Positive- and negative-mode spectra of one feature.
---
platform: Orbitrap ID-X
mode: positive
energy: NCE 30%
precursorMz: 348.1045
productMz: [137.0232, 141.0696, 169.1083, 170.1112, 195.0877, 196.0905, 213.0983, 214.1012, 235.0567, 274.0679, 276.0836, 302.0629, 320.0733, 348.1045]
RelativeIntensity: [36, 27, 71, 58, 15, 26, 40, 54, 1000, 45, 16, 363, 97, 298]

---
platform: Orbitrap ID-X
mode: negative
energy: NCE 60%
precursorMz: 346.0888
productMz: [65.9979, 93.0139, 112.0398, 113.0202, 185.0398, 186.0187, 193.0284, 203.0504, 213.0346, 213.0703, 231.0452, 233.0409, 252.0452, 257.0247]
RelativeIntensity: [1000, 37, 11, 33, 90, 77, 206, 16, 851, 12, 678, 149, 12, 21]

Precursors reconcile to 347.0972 from 348.1045 as [M+H]+; 347.0961 from 346.0888 as [M-H]-.
Formula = C18H15F2NO4
Fragments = from the [M-H]- precursor, 193.0284 C13H5O2-, 186.0187 C10H4NO3-, 113.0202 C6H3F2-, 93.0139 C6H2F-, 65.9979 C3NO-
Class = Phenylpropanoids and polyketides > Neoflavonoids
Smiles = c1(C2C(C(=O)OCC)=C(N)Oc3cc(O)ccc32)ccc(F)cc1F
